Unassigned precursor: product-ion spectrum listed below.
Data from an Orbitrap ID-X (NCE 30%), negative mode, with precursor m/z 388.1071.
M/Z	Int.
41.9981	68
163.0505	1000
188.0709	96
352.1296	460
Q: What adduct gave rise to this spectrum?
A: [M+Cl]-
Q: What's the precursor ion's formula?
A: C19H19ClN3O4-
Q: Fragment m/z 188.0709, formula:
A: C11H10NO2-
Q: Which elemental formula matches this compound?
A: C19H19N3O4
Q: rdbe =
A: 12
Q: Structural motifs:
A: amide; lactam; methoxy; benzene ring
Q: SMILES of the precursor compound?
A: COc1cccc(N2CC(NC(=O)c3cccc(C(N)=O)c3)CC2=O)c1
